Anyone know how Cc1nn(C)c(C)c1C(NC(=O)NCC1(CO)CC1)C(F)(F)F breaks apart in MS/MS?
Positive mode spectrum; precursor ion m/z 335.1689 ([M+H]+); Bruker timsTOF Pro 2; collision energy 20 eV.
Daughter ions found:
84.081 37 C5H10N+
102.091 22 C5H12NO+
111.092 87 C6H11N2+
127.087 119 C6H11N2O+
191.080 999 C8H10F3N2+
234.085 51 C9H11F3N3O+
317.159 177 C14H20F3N4O+
335.169 129 C14H22F3N4O2+
Collision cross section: 174.5
